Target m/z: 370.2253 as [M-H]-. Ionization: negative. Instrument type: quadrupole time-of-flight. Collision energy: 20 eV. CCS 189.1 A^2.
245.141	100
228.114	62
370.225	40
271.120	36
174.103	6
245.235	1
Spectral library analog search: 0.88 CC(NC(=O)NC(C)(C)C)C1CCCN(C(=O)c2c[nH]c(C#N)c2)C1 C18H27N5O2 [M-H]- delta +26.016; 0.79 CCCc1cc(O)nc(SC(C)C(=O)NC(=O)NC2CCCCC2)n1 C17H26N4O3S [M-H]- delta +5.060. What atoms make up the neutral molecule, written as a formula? C20H29N5O2. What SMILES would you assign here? C(CCNC(=O)CCNC(=O)NC1CCCCC1)c1nc2ccccc2[nH]1.
